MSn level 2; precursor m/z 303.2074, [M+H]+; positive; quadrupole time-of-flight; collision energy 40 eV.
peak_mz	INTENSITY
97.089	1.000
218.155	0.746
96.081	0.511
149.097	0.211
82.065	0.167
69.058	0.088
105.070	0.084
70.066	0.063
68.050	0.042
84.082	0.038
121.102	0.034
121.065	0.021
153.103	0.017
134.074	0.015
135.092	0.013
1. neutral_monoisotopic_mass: 302.1994
2. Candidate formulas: C11H26N8S (0.0 ppm), C15H27FN2O3 (-1.5 ppm), C18H26N2O2 (+2.3 ppm), C16H31O3P (-3.2 ppm), C11H23FN8O (+7.4 ppm); 11 CHNOPSFCl formulas within 10 ppm
3. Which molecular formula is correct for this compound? C18H26N2O2
4. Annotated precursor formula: C18H27N2O2+
5. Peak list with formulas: 218.155 C14H20NO+; 149.097 C10H13O+; 97.089 C6H11N+; 96.081 C6H10N+; 82.065 C5H8N+
6. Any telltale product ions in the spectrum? 70.066 = pyrrolinium (proline/pyrrolidine immonium)
7. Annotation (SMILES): C1CCN(CCOc2c(C)cccc2C)C1C(=O)NC1CC1
